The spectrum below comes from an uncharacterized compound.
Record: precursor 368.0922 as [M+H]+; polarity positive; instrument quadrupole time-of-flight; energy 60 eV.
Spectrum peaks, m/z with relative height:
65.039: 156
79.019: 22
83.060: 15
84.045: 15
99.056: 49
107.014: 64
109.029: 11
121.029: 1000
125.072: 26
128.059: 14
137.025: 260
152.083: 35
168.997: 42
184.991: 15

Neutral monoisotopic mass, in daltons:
367.0838
Ion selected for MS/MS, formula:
C15H18N3O6S+
Formula:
C15H17N3O6S
Sum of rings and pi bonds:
9
Top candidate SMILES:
c1cc2c(cc1S(=O)(=O)N1CCOC(c3nnc(CC)o3)C1)OCO2
